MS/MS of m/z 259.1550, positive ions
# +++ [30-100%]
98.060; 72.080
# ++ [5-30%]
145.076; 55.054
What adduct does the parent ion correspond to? [M+H]+. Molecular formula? C14H18N4O. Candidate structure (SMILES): N1(C(=O)NCCc2ccc3cn[nH]c3c2)CCCC1. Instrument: Orbitrap ID-X. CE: 30% (normalized).
